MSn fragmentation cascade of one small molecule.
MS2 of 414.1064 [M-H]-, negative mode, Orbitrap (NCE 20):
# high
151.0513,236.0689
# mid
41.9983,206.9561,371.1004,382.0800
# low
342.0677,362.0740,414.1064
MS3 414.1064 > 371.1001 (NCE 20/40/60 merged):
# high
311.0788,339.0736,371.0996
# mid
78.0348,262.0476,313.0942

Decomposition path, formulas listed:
C21H15F3N3O3- -(CHNO)-> C20H14F3N2O2-
Formula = C21H16F3N3O3
Smiles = COc1ccncc1C(=O)NC(=O)Nc1ccc(-c2ccccc2)c(C(F)(F)F)c1
Name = S1P1 Agonist III
